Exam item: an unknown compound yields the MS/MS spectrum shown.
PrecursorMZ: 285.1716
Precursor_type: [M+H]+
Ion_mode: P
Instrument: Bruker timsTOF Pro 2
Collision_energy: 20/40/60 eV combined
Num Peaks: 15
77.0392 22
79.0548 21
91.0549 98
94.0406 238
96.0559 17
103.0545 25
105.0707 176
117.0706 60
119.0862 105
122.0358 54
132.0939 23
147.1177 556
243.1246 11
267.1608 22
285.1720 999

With [M+H]+ as the ion type, we get M = 285.1716 - 1.0073 = 284.1643.
Entry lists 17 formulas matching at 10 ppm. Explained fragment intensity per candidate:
C13H21FN4O2 -1.9 ppm, 98%
C16H20N4O +2.2 ppm, 100%
C13H24N4OS -9.7 ppm, 98%
Tied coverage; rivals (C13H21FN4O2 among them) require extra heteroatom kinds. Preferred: C16H20N4O, +2.2 ppm, RDBE 9.
What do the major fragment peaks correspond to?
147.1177 C11H15+, loss of C5H6N4O
122.0358 C5H4N3O+, loss of C11H17N
119.0862 C9H11+, loss of C7H10N4O
117.0706 C9H9+, loss of C7H12N4O
105.0707 C8H9+, loss of C8H12N4O
94.0406 C4H4N3+, loss of C12H17NO
91.0549 C7H7+, loss of C9H14N4O; benzyl/tropylium
Annotated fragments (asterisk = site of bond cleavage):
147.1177 *CCc1ccc(C(C)C)cc1
122.0358 *C(=O)c1nccnc1N
119.0862 *c1ccc(C(C)C)cc1
117.0706 *c1ccc(C(C)C)cc1
Note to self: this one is CC(C)c1ccc(CCNC(=O)c2nccnc2N)cc1, C16H20N4O.
